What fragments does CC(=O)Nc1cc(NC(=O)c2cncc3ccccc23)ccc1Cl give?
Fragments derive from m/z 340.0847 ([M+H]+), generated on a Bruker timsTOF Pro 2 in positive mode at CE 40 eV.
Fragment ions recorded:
128.0500 / 88; 130.0658 / 6; 156.0450 / 100; 281.0486 / 2; 286.0979 / 10; 298.0750 / 13; 322.0743 / 15; 340.0851 / 3
Ion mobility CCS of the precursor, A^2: 172.9
